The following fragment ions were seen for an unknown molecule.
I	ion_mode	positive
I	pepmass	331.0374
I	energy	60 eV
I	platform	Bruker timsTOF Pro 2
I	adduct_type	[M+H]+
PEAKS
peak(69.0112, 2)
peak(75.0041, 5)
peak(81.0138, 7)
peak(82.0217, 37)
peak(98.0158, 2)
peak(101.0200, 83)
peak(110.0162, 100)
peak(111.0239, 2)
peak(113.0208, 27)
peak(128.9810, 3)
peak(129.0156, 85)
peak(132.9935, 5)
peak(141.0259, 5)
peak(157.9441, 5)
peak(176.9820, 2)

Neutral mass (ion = [M+H]+): 331.0374 - 1.0073 = 330.0301 Da.
Formula: C10H10F4N2O4S, +1.2 ppm, RDBE 5 (one of 113 candidates at 10 ppm).
Interpretation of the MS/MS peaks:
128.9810 C5H2FOS+, loss of C5H9F3N2O3
110.0162 C6H3FO+, loss of C4H8F3N2O3S
82.0217 C5H3F+, loss of C5H8F3N2O4S
81.0138 C5H2F+, loss of C5H9F3N2O4S
Possible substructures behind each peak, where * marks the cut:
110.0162 *Oc1cccc(F)c1*
Record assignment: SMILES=CC(NS(=O)(=O)c1c(F)cccc1OC(F)(F)F)C(N)=O; formula=C10H10F4N2O4S
